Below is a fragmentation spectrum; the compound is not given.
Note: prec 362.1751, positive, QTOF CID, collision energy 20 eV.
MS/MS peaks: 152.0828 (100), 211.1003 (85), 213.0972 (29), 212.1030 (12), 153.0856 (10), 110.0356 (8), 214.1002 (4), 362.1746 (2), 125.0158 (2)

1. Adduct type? [M+H]+
2. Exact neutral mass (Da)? 361.1669
3. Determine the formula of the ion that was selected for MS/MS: C18H25ClN5O+
4. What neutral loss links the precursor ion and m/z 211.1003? C7H9N3O
5. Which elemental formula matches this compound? C18H24ClN5O
6. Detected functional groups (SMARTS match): tertiary amine, urea, benzene ring, piperazine, pyrazole, aryl chloride
7. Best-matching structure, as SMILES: O=C(Nc1ccn(C(C)C)n1)N1CCN(Cc2ccc(Cl)cc2)CC1
8. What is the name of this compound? 4-[(4-chlorophenyl)methyl]-N-[1-(propan-2-yl)-1H-pyrazol-3-yl]piperazine-1-carboxamide
